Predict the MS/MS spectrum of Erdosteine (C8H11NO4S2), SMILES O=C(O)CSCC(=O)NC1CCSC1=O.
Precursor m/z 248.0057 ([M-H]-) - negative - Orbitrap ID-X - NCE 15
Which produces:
Major [30-100%]	90.9852	110.0241	248.0044
Moderate [5-30%]	46.9955	112.0220	156.0115
Minor [0-5%]	126.0375	204.0146
